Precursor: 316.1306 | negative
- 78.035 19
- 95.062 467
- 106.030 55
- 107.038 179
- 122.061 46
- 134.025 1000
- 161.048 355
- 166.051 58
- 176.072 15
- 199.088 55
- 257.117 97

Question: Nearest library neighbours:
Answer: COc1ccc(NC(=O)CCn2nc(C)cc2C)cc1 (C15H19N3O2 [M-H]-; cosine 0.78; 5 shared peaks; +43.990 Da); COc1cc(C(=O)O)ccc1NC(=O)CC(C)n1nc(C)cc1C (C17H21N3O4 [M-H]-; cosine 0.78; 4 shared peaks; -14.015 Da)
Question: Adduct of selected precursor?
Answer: [M-H]-
Question: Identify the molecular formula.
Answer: C16H19N3O4
Question: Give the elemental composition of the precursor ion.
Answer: C16H18N3O4-
Question: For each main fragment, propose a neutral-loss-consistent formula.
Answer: 166.051 C8H8NO3-; 161.048 C9H7NO2-; 134.025 C7H4NO2-; 122.061 C7H8NO-; 107.038 C6H5NO-; 106.030 C6H4NO-; 95.062 C5H7N2-
Question: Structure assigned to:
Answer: 2-[3-(3,5-dimethyl-1H-pyrazol-1-yl)propanamido]-5-methoxybenzoic acid
Question: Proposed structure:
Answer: COc1ccc(NC(=O)CCn2nc(C)cc2C)c(C(=O)O)c1
Question: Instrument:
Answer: Bruker timsTOF Pro 2
Question: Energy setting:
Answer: 40 eV
Question: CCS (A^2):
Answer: 180.7
